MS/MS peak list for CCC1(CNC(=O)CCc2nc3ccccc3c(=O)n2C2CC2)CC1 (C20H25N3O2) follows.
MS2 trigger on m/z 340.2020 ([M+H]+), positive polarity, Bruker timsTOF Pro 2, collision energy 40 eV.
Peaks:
strong (>30%): 241.098 [C14H13N2O2+] 201.066 [C11H9N2O2+]
medium (5-30%): 213.103 [C13H13N2O+] 173.071 [C10H9N2O+]
weak (<5%): 170.097 198.090 [C13H12NO+]
